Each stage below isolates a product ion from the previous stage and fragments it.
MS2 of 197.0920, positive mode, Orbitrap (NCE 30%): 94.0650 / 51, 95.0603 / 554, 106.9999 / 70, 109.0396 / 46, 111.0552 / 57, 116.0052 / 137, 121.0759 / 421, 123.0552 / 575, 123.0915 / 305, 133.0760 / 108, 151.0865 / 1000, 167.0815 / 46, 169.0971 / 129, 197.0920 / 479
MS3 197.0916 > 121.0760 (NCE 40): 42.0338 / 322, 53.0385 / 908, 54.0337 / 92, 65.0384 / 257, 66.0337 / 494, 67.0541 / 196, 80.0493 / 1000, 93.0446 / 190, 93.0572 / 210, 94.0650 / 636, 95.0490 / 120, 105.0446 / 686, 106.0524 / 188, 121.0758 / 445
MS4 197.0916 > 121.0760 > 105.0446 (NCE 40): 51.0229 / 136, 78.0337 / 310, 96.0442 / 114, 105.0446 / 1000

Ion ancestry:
C9H13N2O3+ -(C2H4O3)-> C7H9N2+ -(CH4)-> C6H5N2+
ADDUCT: [M+H]+
FORMULA: C9H12N2O3
SMILES: Cn1cc(C2CCOC2C(=O)O)cn1
